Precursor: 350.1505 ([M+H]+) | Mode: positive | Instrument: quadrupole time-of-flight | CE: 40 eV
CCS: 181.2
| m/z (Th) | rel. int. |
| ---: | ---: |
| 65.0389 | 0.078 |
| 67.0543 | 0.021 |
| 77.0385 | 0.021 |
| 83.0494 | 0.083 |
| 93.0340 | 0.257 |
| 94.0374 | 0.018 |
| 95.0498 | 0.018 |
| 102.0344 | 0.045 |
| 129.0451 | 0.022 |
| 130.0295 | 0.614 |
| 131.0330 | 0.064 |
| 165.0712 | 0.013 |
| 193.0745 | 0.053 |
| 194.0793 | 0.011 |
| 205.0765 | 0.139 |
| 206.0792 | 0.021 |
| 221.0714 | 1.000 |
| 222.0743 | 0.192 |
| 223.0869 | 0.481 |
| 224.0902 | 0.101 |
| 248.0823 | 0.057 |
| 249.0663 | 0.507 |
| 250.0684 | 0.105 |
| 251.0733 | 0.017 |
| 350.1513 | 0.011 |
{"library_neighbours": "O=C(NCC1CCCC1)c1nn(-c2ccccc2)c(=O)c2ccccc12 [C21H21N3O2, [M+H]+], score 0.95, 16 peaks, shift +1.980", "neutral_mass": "349.1426", "formula": "C20H19N3O3", "precursor_ion": "C20H20N3O3+", "smiles": "C1(CNC(=O)c2nn(-c3ccccc3)c(=O)c3ccccc23)CCOC1"}
